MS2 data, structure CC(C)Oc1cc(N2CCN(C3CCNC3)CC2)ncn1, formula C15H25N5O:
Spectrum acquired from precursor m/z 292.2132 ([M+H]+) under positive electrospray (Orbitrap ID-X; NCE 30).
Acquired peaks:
mass = { 250.167, 138.066, 222.135, 181.109, 70.065, 68.049, 164.082, 292.214 };
ab = { 100, 79, 38, 16, 15, 6, 6, 6 };
label = ["C12H20N5O+", "C6H8N3O+", "C10H16N5O+", "C8H13N4O+", "C4H8N+", "C4H6N+", "C8H10N3O+", "C15H26N5O+"]
